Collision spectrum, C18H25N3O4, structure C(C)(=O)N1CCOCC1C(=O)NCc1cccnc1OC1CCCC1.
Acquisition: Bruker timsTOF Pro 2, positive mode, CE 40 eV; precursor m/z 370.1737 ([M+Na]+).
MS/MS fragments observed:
(302.112 : 100)
(284.100 : 8)
(195.079 : 2)
(195.073 : 14)
(178.052 : 3)
(178.048 : 3)
(177.064 : 12)
(177.059 : 5)
(176.101 : 4)
(171.052 : 3)
(157.037 : 7)
(130.027 : 24)
Collision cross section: 188.7
